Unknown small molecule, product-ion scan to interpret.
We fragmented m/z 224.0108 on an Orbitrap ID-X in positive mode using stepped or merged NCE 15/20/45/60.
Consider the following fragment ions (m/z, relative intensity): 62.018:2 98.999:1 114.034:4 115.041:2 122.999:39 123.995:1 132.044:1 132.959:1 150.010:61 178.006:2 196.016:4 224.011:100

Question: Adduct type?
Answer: [M+H]+
Question: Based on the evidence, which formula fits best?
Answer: C10H6ClNO3
Question: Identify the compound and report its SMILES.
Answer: O=C(O)c1coc(-c2ccccc2Cl)n1
